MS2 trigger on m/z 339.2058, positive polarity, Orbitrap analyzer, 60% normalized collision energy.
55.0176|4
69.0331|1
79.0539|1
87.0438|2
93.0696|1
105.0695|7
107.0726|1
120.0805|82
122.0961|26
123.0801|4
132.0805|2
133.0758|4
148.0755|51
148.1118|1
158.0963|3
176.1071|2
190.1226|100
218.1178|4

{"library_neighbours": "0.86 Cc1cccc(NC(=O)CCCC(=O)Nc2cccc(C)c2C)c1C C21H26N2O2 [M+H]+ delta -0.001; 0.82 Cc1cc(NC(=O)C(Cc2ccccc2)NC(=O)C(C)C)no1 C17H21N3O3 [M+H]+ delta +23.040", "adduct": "[M+H]+", "candidate_formulas": "C16H26F4N2O (+1.2 ppm), C14H23FN8O (+1.9 ppm), C21H26N2O2 (-2.7 ppm), C13H28ClFN6O (-3.5 ppm); 14 CHNOPSFCl formulas within 5 ppm", "formula": "C21H26N2O2", "groups": "amide, benzene ring", "smiles": "Cc1ccc(NC(=O)CCCC(=O)Nc2ccc(C)c(C)c2)cc1C"}
